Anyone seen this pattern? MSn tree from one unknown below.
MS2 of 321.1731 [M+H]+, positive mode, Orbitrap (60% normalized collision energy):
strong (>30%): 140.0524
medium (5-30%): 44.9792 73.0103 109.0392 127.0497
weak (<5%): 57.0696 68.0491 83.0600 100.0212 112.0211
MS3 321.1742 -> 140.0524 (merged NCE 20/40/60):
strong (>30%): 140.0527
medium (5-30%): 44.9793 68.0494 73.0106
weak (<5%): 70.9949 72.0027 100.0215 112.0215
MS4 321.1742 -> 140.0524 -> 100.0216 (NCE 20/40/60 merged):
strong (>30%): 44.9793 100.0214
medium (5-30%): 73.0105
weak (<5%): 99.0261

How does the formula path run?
C16H25N4OS+ -(C9H15N3O)-> C7H10NS+ -(C3H4)-> C4H6NS+
formula: C16H24N4OS
smiles: s1cc(C)nc1C(C)(C)NC(=O)c1cc(C)n(C(C)(C)C)n1
